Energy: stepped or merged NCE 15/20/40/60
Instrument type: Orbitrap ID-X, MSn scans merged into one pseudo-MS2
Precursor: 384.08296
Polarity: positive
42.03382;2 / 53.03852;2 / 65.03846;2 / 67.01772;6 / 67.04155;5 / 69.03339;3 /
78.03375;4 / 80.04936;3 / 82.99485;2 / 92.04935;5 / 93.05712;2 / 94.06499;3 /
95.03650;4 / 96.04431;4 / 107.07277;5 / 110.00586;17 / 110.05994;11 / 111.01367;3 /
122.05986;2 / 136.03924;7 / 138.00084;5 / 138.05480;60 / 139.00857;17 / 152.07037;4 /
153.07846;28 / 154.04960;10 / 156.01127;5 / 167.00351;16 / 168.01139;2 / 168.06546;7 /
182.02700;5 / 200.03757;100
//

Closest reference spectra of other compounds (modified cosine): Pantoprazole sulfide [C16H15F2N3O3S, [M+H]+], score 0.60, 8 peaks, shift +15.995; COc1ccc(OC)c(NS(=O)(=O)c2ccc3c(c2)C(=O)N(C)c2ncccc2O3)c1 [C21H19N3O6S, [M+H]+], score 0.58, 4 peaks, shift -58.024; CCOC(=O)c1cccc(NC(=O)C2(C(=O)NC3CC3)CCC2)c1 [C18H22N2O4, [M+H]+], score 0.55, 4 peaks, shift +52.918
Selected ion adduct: [M+H]+
Exact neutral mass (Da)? 383.0751
What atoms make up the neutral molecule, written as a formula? C16H15F2N3O4S
Which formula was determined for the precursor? C16H16F2N3O4S+
Assign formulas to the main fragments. 200.03757 C8H10NO3S+, 167.00351 C7H5NO2S+, 153.07846 C8H11NO2+, 139.00857 C6H5NOS+, 138.05480 C7H8NO2+, 136.03924 C7H6NO2+, 110.05994 C6H8NO+, 107.07277 C7H9N+
To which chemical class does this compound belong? Organoheterocyclic compounds > Benzimidazoles > Sulfinylbenzimidazoles
Proposed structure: COc1ccnc(C[S+]([O-])c2nc3ccc(OC(F)F)cc3[nH]2)c1OC
Compound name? pantoprazole
